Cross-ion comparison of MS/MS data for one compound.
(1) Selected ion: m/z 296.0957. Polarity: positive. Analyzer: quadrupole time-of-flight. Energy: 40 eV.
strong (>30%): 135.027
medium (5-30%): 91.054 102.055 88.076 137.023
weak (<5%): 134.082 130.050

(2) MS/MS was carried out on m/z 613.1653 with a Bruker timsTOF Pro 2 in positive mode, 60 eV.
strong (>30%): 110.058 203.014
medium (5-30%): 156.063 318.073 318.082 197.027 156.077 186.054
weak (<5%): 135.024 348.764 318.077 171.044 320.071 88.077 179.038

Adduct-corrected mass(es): 295.0884 from 296.0957 as [M+H]+, 295.0880 from 613.1653 as [2M+Na]+.
Give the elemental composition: C14H17NO4S
What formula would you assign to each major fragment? from the [M+H]+ precursor, 137.023 C7H5O3+; 135.027 C8H7S+; 102.055 C4H8NO2+; 91.054 C7H7+; 88.076 C4H10NO+
Connectivity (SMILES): COCCN(CC(=O)O)C(=O)C1CSc2ccccc21
